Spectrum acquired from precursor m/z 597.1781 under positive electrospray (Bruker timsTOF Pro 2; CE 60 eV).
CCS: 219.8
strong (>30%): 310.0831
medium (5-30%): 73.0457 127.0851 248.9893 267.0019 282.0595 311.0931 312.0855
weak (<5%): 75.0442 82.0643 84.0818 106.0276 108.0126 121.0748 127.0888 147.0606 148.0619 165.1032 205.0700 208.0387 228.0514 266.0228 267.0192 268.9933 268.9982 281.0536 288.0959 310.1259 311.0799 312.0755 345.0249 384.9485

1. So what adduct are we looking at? [2M+Na]+
2. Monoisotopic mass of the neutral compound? 287.0940
3. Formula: C11H17N3O4S
4. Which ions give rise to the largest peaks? 310.0831 C11H17N3NaO4S+; 108.0126 C2H6NO2S+; 82.0643 C5H8N+
5. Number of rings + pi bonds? 5
6. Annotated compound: N-[1-(5-methyl-1,2-oxazole-3-carbonyl)piperidin-3-yl]methanesulfonamide
7. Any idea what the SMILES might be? Cc1cc(C(=O)N2CCCC(NS(C)(=O)=O)C2)no1
